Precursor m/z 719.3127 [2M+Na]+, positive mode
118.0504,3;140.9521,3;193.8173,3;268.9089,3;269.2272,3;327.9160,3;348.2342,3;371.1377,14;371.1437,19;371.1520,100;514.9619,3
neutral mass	348.1620
formula	C17H24N4O2S
instrument	Bruker timsTOF Pro 2
collision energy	40 eV
ccs	262.1
